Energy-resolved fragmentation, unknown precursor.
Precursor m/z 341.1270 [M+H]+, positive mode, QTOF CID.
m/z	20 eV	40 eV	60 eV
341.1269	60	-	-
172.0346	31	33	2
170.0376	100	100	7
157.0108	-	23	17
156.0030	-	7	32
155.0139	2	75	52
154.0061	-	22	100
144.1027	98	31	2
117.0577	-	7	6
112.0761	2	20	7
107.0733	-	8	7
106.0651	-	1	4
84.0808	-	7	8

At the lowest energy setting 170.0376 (C8H9ClNO+) is the base peak; at the highest, 154.0061 (C7H5ClNO+) is.
Question: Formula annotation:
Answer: C16H21ClN2O4
Question: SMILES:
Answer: COC(=O)C1CCN(C(=O)CNc2cc(Cl)ccc2OC)CC1
